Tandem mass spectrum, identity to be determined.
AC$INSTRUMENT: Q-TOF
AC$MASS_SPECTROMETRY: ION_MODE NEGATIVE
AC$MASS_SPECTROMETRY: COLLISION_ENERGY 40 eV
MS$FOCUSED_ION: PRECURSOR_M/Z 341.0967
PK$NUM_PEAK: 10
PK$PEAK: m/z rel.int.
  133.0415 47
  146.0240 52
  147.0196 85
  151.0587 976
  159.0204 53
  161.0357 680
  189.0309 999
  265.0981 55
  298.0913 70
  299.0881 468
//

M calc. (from [M-H]-): 341.0967 + 1.0073 = 342.1040 Da
formula_candidates=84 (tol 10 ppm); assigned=C18H18N2O3S; error=+0.5 ppm; rdbe=11
Fragment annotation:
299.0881 C16H15N2O2S-, loss of C2H2O
298.0913 C17H16NO2S-, loss of isocyanic acid (CHNO)
189.0309 C9H5N2O3-, loss of C9H12S
161.0357 C8H5N2O2-, loss of C10H12OS
159.0204 C8H3N2O2-, loss of C10H14OS
151.0587 C9H11S-, loss of C9H6N2O3
147.0196 C7H3N2O2-, loss of C11H14OS
Possible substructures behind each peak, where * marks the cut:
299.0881 *Nc1cc(NC(=O)c2cc3c(s2)CCCCC3)ccc1O*
298.0913 *COc1ccc(NC(=O)c2cc3c(s2)CCCCC3)cc1*
189.0309 *C(=O)Nc1ccc2c(c1)NC(=O)CO2
161.0357 *Nc1ccc2c(c1)NC(=O)CO2
Best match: N-(3-oxo-3,4-dihydro-2H-1,4-benzoxazin-6-yl)-4H,5H,6H,7H,8H-cyclohepta[b]thiophene-2-carboxamide (C18H18N2O3S), SMILES s1c(C(=O)Nc2ccc3c(c2)NC(=O)CO3)cc2c1CCCCC2
